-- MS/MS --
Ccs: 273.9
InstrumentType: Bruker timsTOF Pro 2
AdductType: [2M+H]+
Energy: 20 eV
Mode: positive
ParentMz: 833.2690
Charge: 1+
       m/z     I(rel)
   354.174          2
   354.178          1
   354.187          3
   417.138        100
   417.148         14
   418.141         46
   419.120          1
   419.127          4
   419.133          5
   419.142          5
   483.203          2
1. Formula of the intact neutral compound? C23H20N4O2S
2. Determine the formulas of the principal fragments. 417.138 C23H21N4O2S+
